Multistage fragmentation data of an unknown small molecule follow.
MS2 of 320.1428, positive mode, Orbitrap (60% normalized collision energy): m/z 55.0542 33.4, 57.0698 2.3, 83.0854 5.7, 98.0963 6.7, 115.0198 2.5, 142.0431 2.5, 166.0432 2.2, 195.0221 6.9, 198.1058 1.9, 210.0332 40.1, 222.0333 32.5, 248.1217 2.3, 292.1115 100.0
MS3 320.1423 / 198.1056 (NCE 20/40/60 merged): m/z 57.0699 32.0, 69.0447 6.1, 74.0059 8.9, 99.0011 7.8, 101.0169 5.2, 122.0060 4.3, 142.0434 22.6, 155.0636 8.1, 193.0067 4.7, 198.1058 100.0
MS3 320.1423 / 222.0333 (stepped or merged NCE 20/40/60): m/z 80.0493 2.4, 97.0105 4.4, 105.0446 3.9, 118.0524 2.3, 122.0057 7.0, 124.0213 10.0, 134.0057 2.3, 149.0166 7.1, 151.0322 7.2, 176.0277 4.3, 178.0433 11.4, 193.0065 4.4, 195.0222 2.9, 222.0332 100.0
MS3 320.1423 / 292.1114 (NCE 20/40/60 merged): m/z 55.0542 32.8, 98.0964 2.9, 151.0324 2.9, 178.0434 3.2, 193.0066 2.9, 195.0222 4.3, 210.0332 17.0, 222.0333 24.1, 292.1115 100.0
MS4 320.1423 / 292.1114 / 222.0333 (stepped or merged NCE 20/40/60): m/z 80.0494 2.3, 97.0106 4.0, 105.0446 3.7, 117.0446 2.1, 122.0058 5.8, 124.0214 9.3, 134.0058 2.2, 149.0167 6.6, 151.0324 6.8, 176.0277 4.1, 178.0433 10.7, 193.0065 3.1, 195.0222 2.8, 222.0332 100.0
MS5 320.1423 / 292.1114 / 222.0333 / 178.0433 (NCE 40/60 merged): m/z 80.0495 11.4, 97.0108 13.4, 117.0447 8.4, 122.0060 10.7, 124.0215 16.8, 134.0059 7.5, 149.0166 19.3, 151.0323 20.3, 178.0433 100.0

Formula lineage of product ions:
C16H22N3O2S+, minus C7H14 gives C9H8N3O2S+
C16H22N3O2S+, minus C2H4 gives C14H18N3O2S+, minus C5H10 gives C9H8N3O2S+, minus CO2 gives C8H8N3S+
ADDUCT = [M+H]+
FORMULA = C16H21N3O2S
SMILES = CCOC(=O)c1sc2ncnc(N3CCCC(C)C3)c2c1C
